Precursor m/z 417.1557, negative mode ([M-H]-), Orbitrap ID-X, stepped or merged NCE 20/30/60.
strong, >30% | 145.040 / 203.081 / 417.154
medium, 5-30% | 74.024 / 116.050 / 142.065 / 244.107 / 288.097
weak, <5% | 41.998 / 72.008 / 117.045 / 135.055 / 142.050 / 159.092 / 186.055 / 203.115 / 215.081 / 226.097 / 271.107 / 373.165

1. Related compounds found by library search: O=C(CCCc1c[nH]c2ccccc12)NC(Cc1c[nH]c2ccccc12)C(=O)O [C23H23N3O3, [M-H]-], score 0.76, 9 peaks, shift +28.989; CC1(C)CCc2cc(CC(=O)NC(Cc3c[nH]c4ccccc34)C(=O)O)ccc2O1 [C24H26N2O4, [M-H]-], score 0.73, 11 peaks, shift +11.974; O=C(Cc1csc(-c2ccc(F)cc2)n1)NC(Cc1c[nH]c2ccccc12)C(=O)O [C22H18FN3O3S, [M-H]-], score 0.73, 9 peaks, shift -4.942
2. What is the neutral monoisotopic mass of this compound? 418.1641
3. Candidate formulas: C24H23FN4S (+0.6 ppm), C14H32FN4O3PS2 (-1.8 ppm), C23H22N4O4 (-2.7 ppm); 81 CHNOPSFCl formulas within 5 ppm
4. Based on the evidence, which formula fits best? C23H22N4O4
5. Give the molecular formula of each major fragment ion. 288.097 C14H14N3O4-, 244.107 C13H14N3O2-, 203.081 C11H11N2O2-, 159.092 C10H11N2-, 145.040 C8H5N2O-, 142.065 C10H8N-, 116.050 C8H6N-, 74.024 C2H4NO2-
6. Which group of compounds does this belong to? Organic acids and derivatives / Carboxylic acids and derivatives
7. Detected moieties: carboxylic acid; amide; benzene ring; indole; pyrimidine
8. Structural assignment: O=C(CCCn1cnc2ccccc2c1=O)NC(Cc1c[nH]c2ccccc12)C(=O)O
